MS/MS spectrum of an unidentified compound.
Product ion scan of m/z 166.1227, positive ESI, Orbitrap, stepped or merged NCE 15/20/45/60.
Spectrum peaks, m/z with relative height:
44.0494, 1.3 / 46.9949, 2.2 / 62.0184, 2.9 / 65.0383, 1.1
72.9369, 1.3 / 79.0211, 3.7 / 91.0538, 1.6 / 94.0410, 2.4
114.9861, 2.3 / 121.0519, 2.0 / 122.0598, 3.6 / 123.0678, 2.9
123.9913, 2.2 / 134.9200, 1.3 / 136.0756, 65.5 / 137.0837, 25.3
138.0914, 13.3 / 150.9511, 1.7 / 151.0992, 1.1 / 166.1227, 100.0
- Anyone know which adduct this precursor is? [M]+
- Ion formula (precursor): C10H16NO+
- Major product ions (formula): 138.0914 C8H12NO+, 137.0837 C8H11NO+, 136.0756 C8H10NO+
- What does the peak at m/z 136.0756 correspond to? C8H10NO+
- Loss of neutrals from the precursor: C2H4 (ethylene) to 138.0914
- Elemental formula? C10H16NO+
- Ontology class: Benzenoids > Benzene and substituted derivatives > Aniline and substituted anilines
- Notes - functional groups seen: phenol; quaternary ammonium; benzene ring
- Give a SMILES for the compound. CC[N+](C)(C)c1cccc(O)c1
- State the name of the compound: edrophonium
